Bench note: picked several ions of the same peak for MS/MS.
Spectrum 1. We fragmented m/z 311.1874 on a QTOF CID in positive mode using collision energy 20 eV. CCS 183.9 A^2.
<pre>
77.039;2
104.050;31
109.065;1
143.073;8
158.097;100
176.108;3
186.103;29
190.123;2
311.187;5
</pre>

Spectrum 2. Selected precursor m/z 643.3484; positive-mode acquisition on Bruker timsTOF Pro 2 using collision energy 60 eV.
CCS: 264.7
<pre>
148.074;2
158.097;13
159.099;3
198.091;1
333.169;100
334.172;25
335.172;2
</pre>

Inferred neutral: 310.1801 from 311.1874 as [M+H]+, 310.1796 from 643.3484 as [2M+Na]+
FORMULA: C18H22N4O
FRAGMENTS: from the [M+H]+ precursor, 186.103 C11H12N3+; 104.050 C7H6N+
SMILES: CC(C)(NC(=O)C1C2CCCC21)c1cn(-c2ccccc2)nn1
